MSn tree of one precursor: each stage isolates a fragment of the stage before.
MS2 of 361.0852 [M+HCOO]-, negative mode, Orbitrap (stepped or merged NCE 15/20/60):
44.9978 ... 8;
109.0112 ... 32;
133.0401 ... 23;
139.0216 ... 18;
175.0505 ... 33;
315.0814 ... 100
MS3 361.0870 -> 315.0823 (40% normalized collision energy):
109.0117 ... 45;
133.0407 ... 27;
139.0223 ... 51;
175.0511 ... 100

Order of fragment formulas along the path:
C17H17N2O5S- -(CH2O2)-> C16H15N2O3S-
Q: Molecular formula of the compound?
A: C16H16N2O3S
Q: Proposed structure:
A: CC(=O)Nc1cccc(NC(=O)c2cc3c(s2)CCOC3)c1
